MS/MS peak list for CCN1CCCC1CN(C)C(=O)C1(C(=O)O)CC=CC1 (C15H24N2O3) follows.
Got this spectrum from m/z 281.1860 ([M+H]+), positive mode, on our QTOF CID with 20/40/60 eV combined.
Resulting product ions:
84.081;11% / 98.097;6% / 112.113;58% / 143.155;6% / 237.197;100% / 281.187;39%.
CCS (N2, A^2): 160.8
